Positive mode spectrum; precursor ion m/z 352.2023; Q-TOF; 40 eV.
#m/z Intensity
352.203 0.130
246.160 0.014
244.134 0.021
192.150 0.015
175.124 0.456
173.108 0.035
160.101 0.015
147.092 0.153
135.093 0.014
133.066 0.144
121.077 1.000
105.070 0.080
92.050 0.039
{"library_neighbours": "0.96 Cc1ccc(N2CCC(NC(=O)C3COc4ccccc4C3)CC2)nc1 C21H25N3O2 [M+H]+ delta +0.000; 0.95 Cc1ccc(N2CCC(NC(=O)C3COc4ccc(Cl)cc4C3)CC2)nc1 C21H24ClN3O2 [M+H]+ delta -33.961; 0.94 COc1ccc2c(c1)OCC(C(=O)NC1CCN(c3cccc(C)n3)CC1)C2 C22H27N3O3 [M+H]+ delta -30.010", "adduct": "[M+H]+", "formula": "C21H25N3O2", "fragments": "175.124 C11H15N2+; 147.092 C9H11N2+; 121.077 C7H9N2+", "smiles": "Cc1cccc(N2CCC(NC(=O)C3COc4ccccc4C3)CC2)n1"}
